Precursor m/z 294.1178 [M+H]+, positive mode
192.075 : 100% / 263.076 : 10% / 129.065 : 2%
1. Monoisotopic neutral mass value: 293.1100
2. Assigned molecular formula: C10H14F3N5O2
3. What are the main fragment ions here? 263.076 C9H10F3N4O2+; 192.075 C7H9F3N3+
4. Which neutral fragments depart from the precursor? CH5N (methylamine) to 263.076
5. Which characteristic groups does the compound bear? amide; imide; urea; pyrazole; trifluoromethyl
6. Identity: 3-methyl-1-(2-{[1-(2,2,2-trifluoroethyl)-1H-pyrazol-3-yl]amino}propanoyl)urea
7. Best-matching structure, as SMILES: n1c(NC(C)C(=O)NC(=O)NC)ccn1CC(F)(F)F
8. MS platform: Bruker timsTOF Pro 2
9. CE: 20/40/60 eV combined
10. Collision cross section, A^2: 222.6
